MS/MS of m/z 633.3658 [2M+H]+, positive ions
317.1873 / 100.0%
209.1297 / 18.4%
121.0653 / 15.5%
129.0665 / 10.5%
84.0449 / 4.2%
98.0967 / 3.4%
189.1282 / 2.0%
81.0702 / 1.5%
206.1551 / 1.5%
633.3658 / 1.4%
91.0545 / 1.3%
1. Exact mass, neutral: 316.1787
2. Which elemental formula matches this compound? C18H24N2O3
3. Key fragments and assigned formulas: 317.1873 C18H25N2O3+, 209.1297 C11H17N2O2+, 129.0665 C5H9N2O2+, 121.0653 C8H9O+, 98.0967 C6H12N+, 84.0449 C4H6NO+
4. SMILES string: COc1ccccc1C1(CNC(=O)C2CCC(=O)N2)CCCC1
5. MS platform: Bruker timsTOF Pro 2
6. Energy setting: stepped 20/40/60 eV
7. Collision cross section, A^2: 245.3
